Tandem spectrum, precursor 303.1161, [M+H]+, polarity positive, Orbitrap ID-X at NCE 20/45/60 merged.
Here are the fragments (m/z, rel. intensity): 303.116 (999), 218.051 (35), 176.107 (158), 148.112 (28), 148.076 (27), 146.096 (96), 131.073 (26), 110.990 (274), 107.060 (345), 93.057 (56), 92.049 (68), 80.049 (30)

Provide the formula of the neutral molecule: C16H18N2O2S. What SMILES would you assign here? O1CCC(C(NC(=O)c2ccsc2)c2cccnc2)CC1.
